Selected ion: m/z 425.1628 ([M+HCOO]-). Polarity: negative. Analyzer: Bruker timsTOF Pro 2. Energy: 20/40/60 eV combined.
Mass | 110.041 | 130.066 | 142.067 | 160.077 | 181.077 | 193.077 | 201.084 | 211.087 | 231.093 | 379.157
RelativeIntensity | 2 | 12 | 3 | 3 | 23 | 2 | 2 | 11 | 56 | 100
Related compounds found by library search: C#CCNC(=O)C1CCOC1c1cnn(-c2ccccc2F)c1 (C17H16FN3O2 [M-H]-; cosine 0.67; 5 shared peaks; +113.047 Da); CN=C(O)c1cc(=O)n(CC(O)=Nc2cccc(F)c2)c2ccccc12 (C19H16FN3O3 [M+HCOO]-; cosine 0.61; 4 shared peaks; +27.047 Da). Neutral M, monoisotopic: 380.1649. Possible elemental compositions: C21H21FN4O2 (-0.7 ppm), C16H24F4N4S (-3.1 ppm), C14H26FN4O5P (+5.6 ppm), C22H30Cl2O (-7.3 ppm); 93 CHNOPSFCl formulas within 10 ppm. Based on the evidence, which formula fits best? C21H21FN4O2. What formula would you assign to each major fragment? 379.157 C21H20FN4O2-; 211.087 C13H11N2O-; 181.077 C12H9N2-; 160.077 C10H10NO-. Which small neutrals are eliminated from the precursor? CH2O2 (formic acid from the adduct) to 379.157. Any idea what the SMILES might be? CC(NC(=O)C1CCOC1c1cnn(-c2ccccc2F)c1)c1cccnc1.
